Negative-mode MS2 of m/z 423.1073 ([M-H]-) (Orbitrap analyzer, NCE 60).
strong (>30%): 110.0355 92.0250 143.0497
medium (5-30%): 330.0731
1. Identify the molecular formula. C22H15F3N4O2
2. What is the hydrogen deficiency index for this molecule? 16
3. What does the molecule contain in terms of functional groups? amide; benzene ring; pyrimidine; trifluoromethyl
4. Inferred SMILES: Nc1nccc(Oc2ccc3c(C(=O)Nc4cccc(C(F)(F)F)c4)cccc3c2)n1
